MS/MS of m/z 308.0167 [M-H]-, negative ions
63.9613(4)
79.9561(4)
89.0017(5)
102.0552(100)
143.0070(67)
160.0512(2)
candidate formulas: C11H13ClFNO4S (+0.6 ppm), C13H4FN7S (+2.2 ppm), C7H11F4N3O2S2 (+3.5 ppm), C9H12FN3O4S2 (-4.4 ppm), C8H12F4NO3PS (+9.1 ppm); 72 CHNOPSFCl formulas within 10 ppm
formula: C11H13ClFNO4S
fragments: 143.0070 C7H5ClF-, 102.0552 C4H8NO2-, 79.9561 O3S-, 63.9613 O2S-
rdbe: 5
smiles: CC(C(=O)O)N(C)S(=O)(=O)Cc1c(F)cccc1Cl
instrument: Bruker timsTOF Pro 2
collision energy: 60 eV
ccs: 163.7
